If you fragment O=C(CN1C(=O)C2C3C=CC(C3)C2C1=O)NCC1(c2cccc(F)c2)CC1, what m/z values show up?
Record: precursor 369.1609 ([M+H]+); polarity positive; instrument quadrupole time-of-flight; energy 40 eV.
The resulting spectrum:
mass/charge|Int.|Annotation
79.0544|81|C6H7+
82.0293|25|C4H4NO+
98.0238|24|C4H4NO2+
109.0457|423|C7H6F+
110.0245|999|
121.0453|122|C8H6F+
129.0704|81|C10H9+
134.0527|61|C9H7F+
138.0192|114|C6H4NO3+
147.0620|71|C10H8F+
149.0771|938|C10H10F+
155.0458|160|C6H7N2O3+
166.1035|191|C10H13FN+
176.0711|196|C10H10NO2+
